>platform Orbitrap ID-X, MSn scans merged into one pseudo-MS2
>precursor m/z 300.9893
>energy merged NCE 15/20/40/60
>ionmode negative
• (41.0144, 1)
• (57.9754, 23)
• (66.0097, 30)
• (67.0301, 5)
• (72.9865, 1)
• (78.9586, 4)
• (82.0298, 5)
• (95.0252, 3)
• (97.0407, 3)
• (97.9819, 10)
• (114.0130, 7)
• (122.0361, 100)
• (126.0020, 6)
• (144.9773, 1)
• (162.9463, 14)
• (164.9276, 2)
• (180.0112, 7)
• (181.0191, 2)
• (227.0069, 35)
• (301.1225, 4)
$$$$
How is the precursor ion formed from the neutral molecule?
[M-H]-
What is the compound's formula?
C9H10N4O2S3
Write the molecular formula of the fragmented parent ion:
C9H9N4O2S3-
Product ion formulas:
227.0069 C7H7N4OS2-; 162.9463 C3H3N2S3-; 97.0407 C4H5N2O-; 95.0252 C4H3N2O-; 82.0298 C4H4NO-; 67.0301 C3H3N2-; 57.9754 CNS-
Suggested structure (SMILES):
CSc1nsc(SCC(=O)Nc2cc(C)on2)n1
